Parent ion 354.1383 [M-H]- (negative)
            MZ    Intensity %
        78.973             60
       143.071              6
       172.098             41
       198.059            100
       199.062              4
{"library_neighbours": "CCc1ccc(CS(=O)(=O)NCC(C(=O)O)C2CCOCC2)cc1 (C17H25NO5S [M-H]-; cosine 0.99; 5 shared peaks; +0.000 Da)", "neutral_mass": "355.1453", "formula": "C17H25NO5S", "groups": "carboxylic acid, sulfonamide, benzene ring", "smiles": "Cc1ccc(CS(=O)(=O)NCC(C(=O)O)C2CCOCC2)cc1C", "instrument": "Bruker timsTOF Pro 2", "collision_energy": "40 eV", "ccs": "183.3"}
